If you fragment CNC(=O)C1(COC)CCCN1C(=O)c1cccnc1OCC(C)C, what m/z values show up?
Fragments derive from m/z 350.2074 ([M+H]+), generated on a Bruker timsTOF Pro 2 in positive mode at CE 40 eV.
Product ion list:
ProductMz,RelativeIntensity %,label
94.0289,6,C5H4NO+
114.0916,3,C6H12NO+
122.0242,100,C6H4NO2+
178.0872,8,C10H12NO2+
